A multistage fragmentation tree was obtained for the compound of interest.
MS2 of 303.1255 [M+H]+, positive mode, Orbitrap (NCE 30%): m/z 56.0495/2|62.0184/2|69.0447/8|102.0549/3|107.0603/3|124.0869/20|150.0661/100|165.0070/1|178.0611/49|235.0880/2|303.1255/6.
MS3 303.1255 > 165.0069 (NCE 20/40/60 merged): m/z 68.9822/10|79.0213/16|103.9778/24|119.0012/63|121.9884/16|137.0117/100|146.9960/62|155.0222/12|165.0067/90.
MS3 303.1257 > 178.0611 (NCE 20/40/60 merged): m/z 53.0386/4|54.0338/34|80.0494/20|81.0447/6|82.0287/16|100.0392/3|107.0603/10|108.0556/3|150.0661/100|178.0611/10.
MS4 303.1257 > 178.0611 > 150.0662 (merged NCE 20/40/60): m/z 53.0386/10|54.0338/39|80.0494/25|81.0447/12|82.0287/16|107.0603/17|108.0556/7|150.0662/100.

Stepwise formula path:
C15H16FN4O2+ -(C7H8FN)-> C8H8N3O2+ -(CO)-> C7H8N3O+
{"formula": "C15H15FN4O2", "smiles": "Cc1ccc(F)c(N2C(=O)NC(C)(Cn3cccn3)C2=O)c1"}
